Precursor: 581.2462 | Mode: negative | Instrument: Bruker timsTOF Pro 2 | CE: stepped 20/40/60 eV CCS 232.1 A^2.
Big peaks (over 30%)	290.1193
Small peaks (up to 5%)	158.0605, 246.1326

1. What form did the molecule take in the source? [2M-H]-
2. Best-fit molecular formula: C16H18FNO3
3. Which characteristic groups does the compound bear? carboxylic acid, amide, benzene ring, piperidine, aryl fluoride
4. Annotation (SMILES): O=C(O)C1CCCN(C(=O)C2(c3ccccc3F)CC2)C1
